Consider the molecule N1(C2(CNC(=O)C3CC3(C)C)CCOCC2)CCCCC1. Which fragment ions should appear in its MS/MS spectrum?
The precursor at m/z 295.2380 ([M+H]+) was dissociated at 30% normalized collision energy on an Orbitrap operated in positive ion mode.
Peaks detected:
No.	ProductMz	rel_int
1	86.096	0.62
2	96.080	0.20
3	97.064	0.99
4	114.091	0.14
5	180.138	0.20
6	210.149	1.00
7	295.238	0.27
